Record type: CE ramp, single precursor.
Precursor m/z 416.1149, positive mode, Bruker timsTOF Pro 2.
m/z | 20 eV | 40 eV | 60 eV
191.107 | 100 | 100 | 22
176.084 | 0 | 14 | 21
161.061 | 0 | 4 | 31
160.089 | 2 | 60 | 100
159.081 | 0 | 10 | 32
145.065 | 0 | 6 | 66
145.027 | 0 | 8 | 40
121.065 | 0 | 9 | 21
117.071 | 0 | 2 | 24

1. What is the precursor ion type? [M+H]+
2. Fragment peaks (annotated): 159.081 C11H11O+, 145.027 C7H4F3+
3. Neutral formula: C19H20F3NO4S
4. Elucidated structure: O(C)c1ccc(C2CCCN2S(=O)(=O)c2ccccc2C(F)(F)F)cc1OC
